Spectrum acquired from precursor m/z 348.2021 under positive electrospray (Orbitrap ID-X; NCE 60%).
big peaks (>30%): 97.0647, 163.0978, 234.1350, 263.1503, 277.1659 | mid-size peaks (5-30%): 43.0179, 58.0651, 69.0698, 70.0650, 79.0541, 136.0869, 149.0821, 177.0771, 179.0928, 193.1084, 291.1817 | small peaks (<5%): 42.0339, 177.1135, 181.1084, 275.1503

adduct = [M+H]+
neutral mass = 347.1957
precursor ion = C17H26N5O3+
fragments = 277.1659 C14H21N4O2+, 263.1503 C13H19N4O2+, 234.1350 C11H16N5O+, 163.0978 C8H11N4+, 149.0821 C7H9N4+, 97.0647 C6H9O+, 70.0650 C4H8N+, 58.0651 C3H8N+
formula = C17H25N5O3
rdbe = 8
groups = lactam; aniline nitrogen; piperazine; morpholine; pyrimidine
smiles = CN1CCN(c2cc(N3CCOC4(CCCOC4)C3)ncn2)CC1=O
